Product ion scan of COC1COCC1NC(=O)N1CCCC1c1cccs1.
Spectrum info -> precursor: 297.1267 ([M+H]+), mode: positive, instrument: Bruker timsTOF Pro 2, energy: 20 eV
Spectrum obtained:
+++ (30-100%): m/z 180.0481 [C9H10NOS+]; 137.0424 [C8H9S+]; 70.0658 [C4H8N+]; 297.1274 [C14H21N2O3S+]
++ (5-30%): m/z 213.1238 [C10H17N2O3+]; 118.0869 [C5H12NO2+]
